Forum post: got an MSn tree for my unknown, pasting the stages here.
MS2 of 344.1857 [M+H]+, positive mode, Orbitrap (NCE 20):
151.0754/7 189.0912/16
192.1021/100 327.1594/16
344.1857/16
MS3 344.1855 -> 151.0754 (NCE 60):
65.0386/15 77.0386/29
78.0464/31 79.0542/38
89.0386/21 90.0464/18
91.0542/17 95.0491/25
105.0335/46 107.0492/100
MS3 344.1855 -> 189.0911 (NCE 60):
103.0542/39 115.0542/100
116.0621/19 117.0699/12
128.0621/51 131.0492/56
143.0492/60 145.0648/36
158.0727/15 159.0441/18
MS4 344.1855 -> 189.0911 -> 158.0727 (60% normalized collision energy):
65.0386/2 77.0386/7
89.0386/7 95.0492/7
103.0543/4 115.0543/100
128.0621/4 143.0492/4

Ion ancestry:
C20H26NO4+ -(C11H15NO2)-> C9H11O2+
C20H26NO4+ -(C8H13NO2)-> C12H13O2+ -(CH3O)-> C11H10O+
1. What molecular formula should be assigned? C20H25NO4
2. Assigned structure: COc1ccc(CC2NCCc3cc(OC)c(OC)cc32)cc1OC
3. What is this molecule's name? Tetrahydropapaverine
